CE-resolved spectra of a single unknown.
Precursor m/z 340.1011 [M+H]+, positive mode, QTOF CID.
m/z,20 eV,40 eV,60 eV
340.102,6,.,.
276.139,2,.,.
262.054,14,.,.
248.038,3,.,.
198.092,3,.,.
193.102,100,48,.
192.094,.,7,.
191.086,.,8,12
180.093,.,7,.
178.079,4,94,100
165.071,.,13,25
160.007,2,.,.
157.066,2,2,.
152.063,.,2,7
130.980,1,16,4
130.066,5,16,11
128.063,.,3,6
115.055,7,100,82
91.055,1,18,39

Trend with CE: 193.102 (C15H13+) dominant early, 178.079 (C14H10+) dominant late.
Annotated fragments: 262.054 C13H12NO3S+; 193.102 C15H13+; 191.086 C15H11+; 178.079 C14H10+; 165.071 C13H9+; 130.980 C4H3O3S+; 130.066 C9H8N+; 115.055 C9H7+
Q: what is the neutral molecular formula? C19H17NO3S
Please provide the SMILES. O=S(=O)(c1ccco1)N1Cc2ccccc2C(c2ccccc2)C1
